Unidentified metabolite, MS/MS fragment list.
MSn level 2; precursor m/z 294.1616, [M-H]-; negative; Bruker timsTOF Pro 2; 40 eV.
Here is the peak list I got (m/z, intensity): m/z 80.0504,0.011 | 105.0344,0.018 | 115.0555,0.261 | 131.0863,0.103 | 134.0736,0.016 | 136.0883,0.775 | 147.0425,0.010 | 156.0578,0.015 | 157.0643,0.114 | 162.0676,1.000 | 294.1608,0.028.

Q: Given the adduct [M-H]-, what is the neutral mass? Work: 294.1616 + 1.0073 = 295.1689 Da.
Got 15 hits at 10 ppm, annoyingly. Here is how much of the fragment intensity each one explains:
C18H21N3O +1.4 ppm, 100%
C15H22FN3O2 -2.5 ppm, 100%
C11H18FN9 +6.6 ppm, 100%
Fragment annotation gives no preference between C18H21N3O and C11H18FN9; C18H21N3O is the formula (+1.4 ppm, RDBE 10).
With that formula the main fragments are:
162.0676 C8H8N3O-, loss of C10H12
157.0643 C11H9O-, loss of C7H11N3
136.0883 C7H10N3-, loss of C11H10O
131.0863 C10H11-, loss of C8H9N3O
115.0555 C9H7-, loss of C9H13N3O
Substructure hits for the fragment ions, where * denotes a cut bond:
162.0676 *C(=O)Nc1[nH]nc(C2CC2)c1C
157.0643 *C(=O)C1CC1c1ccccc1C
136.0883 *Nc1[nH]nc(C2CC2)c1C
131.0863 *C1CC1c1ccccc1C
Result: N-(3-cyclopropyl-4-methyl-1H-pyrazol-5-yl)-2-(2-methylphenyl)cyclopropane-1-carboxamide | C18H21N3O | Cc1ccccc1C1CC1C(=O)Nc1[nH]nc(C2CC2)c1C
